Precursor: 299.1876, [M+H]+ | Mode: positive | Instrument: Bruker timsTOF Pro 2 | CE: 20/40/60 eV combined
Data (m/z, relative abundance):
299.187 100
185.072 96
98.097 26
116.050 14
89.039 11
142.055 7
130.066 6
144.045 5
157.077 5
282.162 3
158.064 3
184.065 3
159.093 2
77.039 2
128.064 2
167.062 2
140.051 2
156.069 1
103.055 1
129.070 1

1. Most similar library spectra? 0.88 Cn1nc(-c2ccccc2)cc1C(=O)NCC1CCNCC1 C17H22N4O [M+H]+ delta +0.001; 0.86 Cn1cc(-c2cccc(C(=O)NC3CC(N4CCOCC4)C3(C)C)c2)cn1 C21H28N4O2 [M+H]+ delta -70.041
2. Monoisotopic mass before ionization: 298.1794
3. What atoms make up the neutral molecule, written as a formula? C17H22N4O
4. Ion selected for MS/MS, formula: C17H23N4O+
5. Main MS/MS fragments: 185.072 C11H9N2O+; 142.055 C9H6N2+; 98.097 C6H12N+
6. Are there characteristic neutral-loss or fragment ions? 77.039 = phenyl
7. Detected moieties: amide, secondary amine, benzene ring, piperidine, pyrazole
8. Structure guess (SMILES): Cc1cc(C(=O)NCC2CCNCC2)nn1-c1ccccc1
